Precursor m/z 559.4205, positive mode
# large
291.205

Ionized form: [2M+Na]+. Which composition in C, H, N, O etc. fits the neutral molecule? C15H28N2O2. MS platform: Bruker timsTOF Pro 2. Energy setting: stepped 20/40/60 eV. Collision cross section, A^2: 235.8.
